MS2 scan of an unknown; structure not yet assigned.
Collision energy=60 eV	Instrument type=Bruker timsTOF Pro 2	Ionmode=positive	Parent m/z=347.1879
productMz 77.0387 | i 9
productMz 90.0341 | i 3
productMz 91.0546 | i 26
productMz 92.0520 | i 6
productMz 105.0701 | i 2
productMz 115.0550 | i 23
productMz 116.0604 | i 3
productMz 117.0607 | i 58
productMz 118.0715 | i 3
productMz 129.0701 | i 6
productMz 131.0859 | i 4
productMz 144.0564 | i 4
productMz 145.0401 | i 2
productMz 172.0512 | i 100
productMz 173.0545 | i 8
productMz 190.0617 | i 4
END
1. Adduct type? [M+H]+
2. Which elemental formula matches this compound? C21H22N4O
3. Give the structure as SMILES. CC1(C)CC(c2ccccc2)CN1C(=O)c1ncn(-c2ccccc2)n1
